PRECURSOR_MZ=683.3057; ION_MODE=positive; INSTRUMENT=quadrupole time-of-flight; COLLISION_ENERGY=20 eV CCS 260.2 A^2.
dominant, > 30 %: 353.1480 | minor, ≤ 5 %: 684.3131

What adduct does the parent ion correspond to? [2M+Na]+
Molecule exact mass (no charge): 330.1580
Suggest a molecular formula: C18H22N2O4
Composition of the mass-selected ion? C36H44N4NaO8+
